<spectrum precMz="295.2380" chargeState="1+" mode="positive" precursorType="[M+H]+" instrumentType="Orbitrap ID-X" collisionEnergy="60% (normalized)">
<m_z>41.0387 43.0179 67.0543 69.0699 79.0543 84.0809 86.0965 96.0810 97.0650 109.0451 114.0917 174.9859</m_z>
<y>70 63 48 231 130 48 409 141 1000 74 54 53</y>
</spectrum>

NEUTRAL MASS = 294.2307
PRECURSOR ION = C17H31N2O2+
FRAGMENTS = 114.0917 C6H12NO+; 97.0650 C6H9O+; 96.0810 C6H10N+; 86.0965 C5H12N+; 79.0543 C6H7+; 69.0699 C5H9+; 43.0179 C2H3O+; 41.0387 C3H5+
DIAGNOSTIC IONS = 84.0809 = tetrahydropyridinium (piperidine type)
FORMULA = C17H30N2O2
RDBE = 4
GROUPS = amide; tertiary amine; piperidine
SMILES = N(CC1(N2CCCCC2)CCOCC1)C(=O)C1CC1(C)C
